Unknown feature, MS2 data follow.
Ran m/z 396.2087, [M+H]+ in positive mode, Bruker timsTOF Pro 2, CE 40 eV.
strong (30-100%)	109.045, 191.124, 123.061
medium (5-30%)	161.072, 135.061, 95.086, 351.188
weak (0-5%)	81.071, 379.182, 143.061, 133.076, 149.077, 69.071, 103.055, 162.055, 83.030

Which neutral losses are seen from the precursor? H3N (ammonia) to 379.182; CH3NO (formamide (or NH3 + CO)) to 351.188. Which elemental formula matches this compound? C23H26FN3O2. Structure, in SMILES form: NC(=O)N1CCc2ccc(NC(=O)C3(Cc4cccc(F)c4)CCCCC3)cc21.
